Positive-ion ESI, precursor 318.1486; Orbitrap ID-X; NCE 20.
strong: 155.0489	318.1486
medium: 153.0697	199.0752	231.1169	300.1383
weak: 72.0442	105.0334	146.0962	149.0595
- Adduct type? [M+H]+
- Calc. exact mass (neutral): 317.1416
- Ion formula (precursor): C21H20NO2+
- Main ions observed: 300.1383 C21H18NO+; 199.0752 C13H11O2+; 155.0489 C11H7O+
- What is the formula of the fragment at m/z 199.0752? C13H11O2+
- Which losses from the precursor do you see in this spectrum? H2O (water) to 300.1383
- Best-fit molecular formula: C21H19NO2
- From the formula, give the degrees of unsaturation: 13
- Does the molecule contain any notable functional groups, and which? amide, benzene ring, morpholine
- Suggested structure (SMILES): O=C(c1ccc2ccccc2c1)N1CCOC(c2ccccc2)C1
